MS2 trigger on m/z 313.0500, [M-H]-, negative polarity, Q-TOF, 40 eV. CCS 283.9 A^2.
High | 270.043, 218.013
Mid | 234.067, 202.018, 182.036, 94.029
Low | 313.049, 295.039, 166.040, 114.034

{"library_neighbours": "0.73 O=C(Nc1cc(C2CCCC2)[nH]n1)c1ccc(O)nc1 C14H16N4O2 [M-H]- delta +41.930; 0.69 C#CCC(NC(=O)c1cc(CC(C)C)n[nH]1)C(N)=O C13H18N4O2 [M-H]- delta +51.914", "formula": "C15H11ClN4O2", "fragments": "218.013 C10H5ClN3O-, 202.018 C10H5ClN3-, 182.036 C10H4N3O-, 94.029 C5H4NO-", "smiles": "O=C(Nc1cc(-c2cccc(Cl)c2)n[nH]1)c1cc(O)ccn1"}
